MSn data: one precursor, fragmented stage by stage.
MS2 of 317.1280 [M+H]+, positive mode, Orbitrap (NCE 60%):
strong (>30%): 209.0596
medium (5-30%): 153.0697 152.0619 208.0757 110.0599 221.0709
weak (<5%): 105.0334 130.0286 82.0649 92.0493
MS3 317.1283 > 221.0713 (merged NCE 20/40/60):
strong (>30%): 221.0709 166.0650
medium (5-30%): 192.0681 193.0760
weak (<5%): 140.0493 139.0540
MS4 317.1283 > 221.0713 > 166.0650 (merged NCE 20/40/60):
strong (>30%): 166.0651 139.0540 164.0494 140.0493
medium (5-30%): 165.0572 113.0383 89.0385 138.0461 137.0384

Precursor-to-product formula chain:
C20H17N2O2+ -(C6H8O)-> C14H9N2O+ -(C2HNO)-> C12H8N+
- Neutral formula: C20H16N2O2
- What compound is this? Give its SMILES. O=C(NCc1cccnc1)c1ccccc1C(=O)c1ccccc1
